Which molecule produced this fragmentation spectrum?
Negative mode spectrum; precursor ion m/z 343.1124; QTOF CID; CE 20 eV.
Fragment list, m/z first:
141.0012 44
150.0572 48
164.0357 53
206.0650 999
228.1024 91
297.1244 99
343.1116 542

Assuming [M-H]-, subtracting the adduct gives 343.1124 + 1.0073 = 344.1197 Da for the neutral.
Taking C18H20N2O3S from the 79 candidates at 10 ppm (+0.6 ppm error, RDBE 10).
Subformula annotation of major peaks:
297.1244 C17H17N2O3-, loss of CH2S
206.0650 C11H12NOS-, loss of C7H7NO2
164.0357 C8H6NO3-, loss of C10H13NS
150.0572 C8H8NO2-, loss of C10H11NOS
Possible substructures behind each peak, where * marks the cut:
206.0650 *SCC(*)C(=O)Nc1ccc(C)cc1C
Best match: N-(2,4-dimethylphenyl)-3-(3-methylfuran-2-carbonyl)-1,3-thiazolidine-4-carboxamide (C18H20N2O3S), SMILES C1(C(=O)Nc2ccc(C)cc2C)CSCN1C(=O)c1occc1C
